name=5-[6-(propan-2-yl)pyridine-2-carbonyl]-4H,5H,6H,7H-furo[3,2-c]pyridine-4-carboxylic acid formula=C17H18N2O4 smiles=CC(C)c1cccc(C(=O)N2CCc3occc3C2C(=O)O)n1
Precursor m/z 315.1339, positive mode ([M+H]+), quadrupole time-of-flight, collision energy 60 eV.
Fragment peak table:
77.039 78
79.055 13
91.055 59
92.050 13
93.070 100
103.055 17
105.034 13
120.081 75
